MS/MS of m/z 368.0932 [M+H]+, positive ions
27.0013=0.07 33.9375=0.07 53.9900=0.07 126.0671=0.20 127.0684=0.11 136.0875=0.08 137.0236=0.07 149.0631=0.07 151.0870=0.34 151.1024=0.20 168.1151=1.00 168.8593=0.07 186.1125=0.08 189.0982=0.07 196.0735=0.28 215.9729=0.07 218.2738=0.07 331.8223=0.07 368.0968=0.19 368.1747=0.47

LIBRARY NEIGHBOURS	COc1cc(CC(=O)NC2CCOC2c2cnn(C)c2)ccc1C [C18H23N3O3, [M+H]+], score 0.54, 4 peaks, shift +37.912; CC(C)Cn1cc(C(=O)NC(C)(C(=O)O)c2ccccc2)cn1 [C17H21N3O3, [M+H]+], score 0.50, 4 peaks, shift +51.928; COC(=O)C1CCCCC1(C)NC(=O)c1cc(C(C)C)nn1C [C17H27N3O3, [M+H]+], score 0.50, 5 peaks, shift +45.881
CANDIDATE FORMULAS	C13H19F6NS2 (-1.1 ppm), C17H19Cl2N3O2 (+1.3 ppm), C9H15F5N5O3P (+7.2 ppm), C15H12F3N5O3 (-9.0 ppm); 129 CHNOPSFCl formulas within 10 ppm
FORMULA	C17H19Cl2N3O2
FRAGMENTS	168.1151 C8H14N3O+, 151.0870 C8H11N2O+, 136.0875 C7H10N3+, 126.0671 C5H8N3O+
NAME	N-(7,8-dichloro-3,4-dihydro-2H-1-benzopyran-4-yl)-1-methyl-5-(propan-2-yl)-1H-pyrazole-3-carboxamide
SMILES	c1cc(Cl)c(Cl)c2c1C(NC(=O)c1cc(C(C)C)n(C)n1)CCO2
INSTRUMENT	Bruker timsTOF Pro 2
COLLISION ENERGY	stepped 20/40/60 eV
CCS	201.9
